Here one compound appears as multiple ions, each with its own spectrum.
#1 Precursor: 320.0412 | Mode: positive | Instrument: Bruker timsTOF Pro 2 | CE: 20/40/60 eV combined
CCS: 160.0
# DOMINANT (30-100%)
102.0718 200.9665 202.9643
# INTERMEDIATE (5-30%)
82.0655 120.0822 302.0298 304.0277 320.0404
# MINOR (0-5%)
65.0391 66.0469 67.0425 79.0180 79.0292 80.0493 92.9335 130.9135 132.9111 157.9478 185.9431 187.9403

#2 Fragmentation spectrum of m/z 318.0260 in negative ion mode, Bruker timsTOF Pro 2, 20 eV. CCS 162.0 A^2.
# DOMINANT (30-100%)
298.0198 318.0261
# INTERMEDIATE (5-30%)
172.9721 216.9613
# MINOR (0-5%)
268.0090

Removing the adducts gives 319.0339 from 320.0412 as [M+H]+, 319.0333 from 318.0260 as [M-H]-.
FORMULA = C11H15BrFN3O2
FRAGMENTS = from the [M+H]+ precursor, 302.0298 C11H14BrFN3O+; 120.0822 C5H11FNO+; 102.0718 C5H9FN+; 82.0655 C5H8N+; 65.0391 C5H5+
NAME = [(2S,4S)-1-(4-bromo-3-ethyl-1H-pyrazole-5-carbonyl)-4-fluoropyrrolidin-2-yl]methanol
SMILES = CCc1n[nH]c(C(=O)N2CC(F)CC2CO)c1Br
